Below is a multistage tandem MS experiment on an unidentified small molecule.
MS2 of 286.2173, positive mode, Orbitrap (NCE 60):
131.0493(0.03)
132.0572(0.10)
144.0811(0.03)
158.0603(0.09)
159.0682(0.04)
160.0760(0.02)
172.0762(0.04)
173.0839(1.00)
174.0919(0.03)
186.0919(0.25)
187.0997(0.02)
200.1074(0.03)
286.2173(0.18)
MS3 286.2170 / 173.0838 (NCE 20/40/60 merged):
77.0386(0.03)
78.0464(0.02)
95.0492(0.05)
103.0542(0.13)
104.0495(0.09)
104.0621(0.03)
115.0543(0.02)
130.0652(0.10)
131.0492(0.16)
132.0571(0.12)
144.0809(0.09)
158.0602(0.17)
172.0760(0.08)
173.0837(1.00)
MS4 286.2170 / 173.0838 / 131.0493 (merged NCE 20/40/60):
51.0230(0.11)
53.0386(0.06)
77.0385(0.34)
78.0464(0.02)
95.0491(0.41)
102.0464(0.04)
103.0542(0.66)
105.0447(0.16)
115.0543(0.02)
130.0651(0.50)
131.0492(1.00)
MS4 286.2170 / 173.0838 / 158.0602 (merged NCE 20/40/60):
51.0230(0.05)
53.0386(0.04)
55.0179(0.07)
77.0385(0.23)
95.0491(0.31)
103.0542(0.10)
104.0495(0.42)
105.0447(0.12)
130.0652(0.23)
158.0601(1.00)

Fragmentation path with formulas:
C19H28NO+, minus C8H17 gives C11H11NO+, minus C2H4N gives C9H7O+
C19H28NO+, minus C8H17 gives C11H11NO+, minus CH3 gives C10H8NO+
adduct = [M+H]+
formula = C19H27NO
name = 1-Methyl-2-nonylquinolin-4(1H)-one
smiles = CCCCCCCCCc1cc(=O)c2ccccc2n1C
main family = Rutaceae
